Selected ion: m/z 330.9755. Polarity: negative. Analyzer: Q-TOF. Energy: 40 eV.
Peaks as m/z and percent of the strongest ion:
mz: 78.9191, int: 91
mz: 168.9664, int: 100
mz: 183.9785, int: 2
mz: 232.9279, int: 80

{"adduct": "[M-H]-", "formula": "C11H13BrN2O3S", "diagnostic_ions": "78.9191 = bromide", "smiles": "Cc1cc(Br)ccc1S(=O)(=O)NC1(C(N)=O)CC1"}
